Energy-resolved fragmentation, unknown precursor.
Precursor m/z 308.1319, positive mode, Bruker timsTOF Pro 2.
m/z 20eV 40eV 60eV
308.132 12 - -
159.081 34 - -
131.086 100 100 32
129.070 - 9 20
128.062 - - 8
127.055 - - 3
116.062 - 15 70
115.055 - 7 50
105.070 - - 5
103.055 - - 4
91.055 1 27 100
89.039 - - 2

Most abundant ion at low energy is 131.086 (C10H11+); at high energy it is 91.055 (C7H7+).
ADDUCT: [M+H]+
FORMULA: C16H21NO3S
SMILES: c1c(C)cccc1C1(C(=O)NC2CCS(=O)(=O)C2C)CC1
